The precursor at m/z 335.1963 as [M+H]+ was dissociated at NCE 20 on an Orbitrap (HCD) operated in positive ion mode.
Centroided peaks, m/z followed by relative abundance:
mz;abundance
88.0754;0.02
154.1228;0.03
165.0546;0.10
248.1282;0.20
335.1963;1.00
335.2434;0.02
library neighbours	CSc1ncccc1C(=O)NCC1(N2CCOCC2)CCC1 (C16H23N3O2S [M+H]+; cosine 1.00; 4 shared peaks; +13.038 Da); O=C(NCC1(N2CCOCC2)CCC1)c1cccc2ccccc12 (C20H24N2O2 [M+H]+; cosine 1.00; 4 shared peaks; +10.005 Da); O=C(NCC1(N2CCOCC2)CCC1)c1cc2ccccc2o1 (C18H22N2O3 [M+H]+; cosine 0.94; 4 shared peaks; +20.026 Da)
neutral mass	334.1893
candidate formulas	C16H28F2N2OS (-0.1 ppm), C18H26N2O4 (-0.7 ppm), C13H26F4N2O3 (+3.2 ppm), C11H23F5N6 (-4.2 ppm); 14 CHNOPSFCl formulas within 5 ppm
formula	C18H26N2O4
smiles	COc1cc(OC)cc(C(=O)NCC2(N3CCOCC3)CCC2)c1
